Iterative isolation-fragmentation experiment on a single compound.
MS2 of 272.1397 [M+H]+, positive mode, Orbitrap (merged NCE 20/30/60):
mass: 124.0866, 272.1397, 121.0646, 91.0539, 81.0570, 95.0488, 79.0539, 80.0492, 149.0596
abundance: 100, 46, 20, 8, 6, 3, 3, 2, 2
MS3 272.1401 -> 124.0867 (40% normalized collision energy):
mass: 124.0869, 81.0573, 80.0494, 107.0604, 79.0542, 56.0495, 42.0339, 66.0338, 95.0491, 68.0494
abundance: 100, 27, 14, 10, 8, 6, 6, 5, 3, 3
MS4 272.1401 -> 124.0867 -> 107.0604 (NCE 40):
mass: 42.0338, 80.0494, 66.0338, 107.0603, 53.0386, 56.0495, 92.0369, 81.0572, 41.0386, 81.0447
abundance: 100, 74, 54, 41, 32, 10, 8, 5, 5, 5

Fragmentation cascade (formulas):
C15H18N3O2+ -(C9H8O2)-> C6H10N3+ -(H3N)-> C6H7N2+
1. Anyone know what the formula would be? C15H17N3O2
2. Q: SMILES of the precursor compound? COc1cccc(CC(=O)Nc2cc(C)c(C)nn2)c1
